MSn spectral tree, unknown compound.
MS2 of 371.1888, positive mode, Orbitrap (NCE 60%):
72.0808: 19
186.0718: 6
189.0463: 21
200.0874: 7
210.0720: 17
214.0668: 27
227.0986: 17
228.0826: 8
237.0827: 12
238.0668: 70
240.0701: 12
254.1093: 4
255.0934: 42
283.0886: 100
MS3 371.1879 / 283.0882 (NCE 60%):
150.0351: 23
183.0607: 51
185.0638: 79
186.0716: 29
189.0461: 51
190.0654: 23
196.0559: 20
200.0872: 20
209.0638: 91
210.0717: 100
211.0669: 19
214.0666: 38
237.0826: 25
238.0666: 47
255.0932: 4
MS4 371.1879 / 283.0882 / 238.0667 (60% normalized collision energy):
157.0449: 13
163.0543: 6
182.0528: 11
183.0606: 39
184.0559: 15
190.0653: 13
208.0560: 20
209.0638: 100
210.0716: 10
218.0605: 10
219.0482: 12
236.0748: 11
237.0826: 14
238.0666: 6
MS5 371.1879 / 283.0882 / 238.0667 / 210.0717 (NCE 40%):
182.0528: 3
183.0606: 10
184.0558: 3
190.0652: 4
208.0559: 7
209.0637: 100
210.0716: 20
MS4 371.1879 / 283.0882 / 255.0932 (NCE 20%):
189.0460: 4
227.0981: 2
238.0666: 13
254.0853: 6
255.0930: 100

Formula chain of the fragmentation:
C20H24FN4O2+, minus C4H12N2 gives C16H12FN2O2+, minus CH3NO gives C15H9FNO+, minus CO gives C14H9FN+
C20H24FN4O2+, minus C4H12N2 gives C16H12FN2O2+, minus CO gives C15H12FN2O+
1. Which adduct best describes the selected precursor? [M+H]+
2. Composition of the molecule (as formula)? C20H23FN4O2
3. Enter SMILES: CCNCCNC(=O)c1c(C)[nH]c(C=C2C(=O)Nc3ccc(F)cc32)c1C
4. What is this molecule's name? N-Desethyl Sunitinib
